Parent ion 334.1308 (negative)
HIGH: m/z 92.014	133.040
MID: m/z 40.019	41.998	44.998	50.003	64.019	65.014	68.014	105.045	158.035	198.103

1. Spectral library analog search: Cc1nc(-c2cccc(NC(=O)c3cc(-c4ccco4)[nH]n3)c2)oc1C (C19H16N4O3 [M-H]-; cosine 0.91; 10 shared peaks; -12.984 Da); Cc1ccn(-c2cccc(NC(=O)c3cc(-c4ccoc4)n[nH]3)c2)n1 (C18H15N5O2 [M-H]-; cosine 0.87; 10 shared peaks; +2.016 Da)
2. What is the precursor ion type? [M-H]-
3. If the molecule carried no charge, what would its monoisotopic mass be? 335.1382
4. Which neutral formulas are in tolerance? C10H18F5N5O2 (0.0 ppm), C18H17N5O2 (-0.4 ppm), C8H23F2N7OS2 (+2.1 ppm); 24 CHNOPSFCl formulas within 5 ppm
5. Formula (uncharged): C18H17N5O2
6. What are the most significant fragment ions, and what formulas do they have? 133.040 C7H5N2O-; 65.014 C3HN2-; 41.998 CNO-
7. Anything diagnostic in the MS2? 41.998 = cyanate
8. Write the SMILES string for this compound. CC(C)n1ncc2ccc(NC(=O)c3cc(-c4ccco4)[nH]n3)cc21
9. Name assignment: 5-(furan-2-yl)-N-[1-(propan-2-yl)-1H-indazol-6-yl]-1H-pyrazole-3-carboxamide
10. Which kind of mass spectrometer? Orbitrap ID-X
11. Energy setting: 45% (normalized)
